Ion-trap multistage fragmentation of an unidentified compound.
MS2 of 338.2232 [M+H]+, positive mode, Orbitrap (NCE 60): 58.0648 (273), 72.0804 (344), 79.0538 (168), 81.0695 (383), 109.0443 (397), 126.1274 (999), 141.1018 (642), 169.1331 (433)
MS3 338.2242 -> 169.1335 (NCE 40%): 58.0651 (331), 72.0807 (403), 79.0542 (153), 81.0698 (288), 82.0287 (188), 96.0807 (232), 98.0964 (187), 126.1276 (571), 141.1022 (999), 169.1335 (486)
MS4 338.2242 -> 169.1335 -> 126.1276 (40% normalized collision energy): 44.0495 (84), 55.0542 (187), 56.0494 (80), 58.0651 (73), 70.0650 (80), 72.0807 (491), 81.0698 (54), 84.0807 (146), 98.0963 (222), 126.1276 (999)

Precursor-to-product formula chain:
C18H29FN3O2+ -(C9H12FNO)-> C9H17N2O+ -(CHNO)-> C8H16N+
formula	C18H28FN3O2
name	3-[(1-ethylpiperidin-2-yl)methyl]-1-[2-(4-fluorophenyl)-3-hydroxypropyl]urea
smiles	CCN1CCCCC1CNC(=O)NCC(CO)c1ccc(F)cc1
